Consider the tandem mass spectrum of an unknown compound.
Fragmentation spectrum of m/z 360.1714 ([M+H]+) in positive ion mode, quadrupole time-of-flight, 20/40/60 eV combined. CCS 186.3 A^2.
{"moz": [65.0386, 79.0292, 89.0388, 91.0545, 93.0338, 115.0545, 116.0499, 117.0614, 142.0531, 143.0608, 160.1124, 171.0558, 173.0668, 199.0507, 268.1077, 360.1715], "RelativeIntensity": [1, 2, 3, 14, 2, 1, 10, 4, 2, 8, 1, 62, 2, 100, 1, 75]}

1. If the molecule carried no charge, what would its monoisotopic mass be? 359.1634
2. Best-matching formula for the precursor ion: C22H22N3O2+
3. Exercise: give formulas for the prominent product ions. 199.0507 C11H7N2O2+, 171.0558 C10H7N2O+, 143.0608 C9H7N2+, 116.0499 C8H6N+, 91.0545 C7H7+
4. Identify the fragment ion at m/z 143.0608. C9H7N2+
5. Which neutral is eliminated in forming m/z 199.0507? C11H15N
6. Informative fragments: 91.0545 = benzyl/tropylium
7. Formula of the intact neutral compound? C22H21N3O2
8. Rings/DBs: 14
9. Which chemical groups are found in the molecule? amide, benzene ring, pyrrolidine
10. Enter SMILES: O=C(c1cccc(Oc2cnccn2)c1)N1CCCC1Cc1ccccc1
